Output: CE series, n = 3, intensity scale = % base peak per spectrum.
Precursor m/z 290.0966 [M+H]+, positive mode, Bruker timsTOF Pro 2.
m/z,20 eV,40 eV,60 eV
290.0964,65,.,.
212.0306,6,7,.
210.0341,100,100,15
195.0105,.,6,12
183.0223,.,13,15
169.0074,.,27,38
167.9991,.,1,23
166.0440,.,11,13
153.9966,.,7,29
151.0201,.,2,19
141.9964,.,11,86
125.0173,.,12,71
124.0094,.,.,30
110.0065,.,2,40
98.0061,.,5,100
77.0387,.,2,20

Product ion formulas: 210.0341 C8H8N3O2S+, 195.0105 C7H5N3O2S+, 166.0440 C7H8N3S+, 77.0387 C6H5+. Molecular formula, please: C14H15N3O2S. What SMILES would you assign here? Cn1cc(-c2ncc(C(=O)OC3(C4CC4)CC3)s2)cn1.
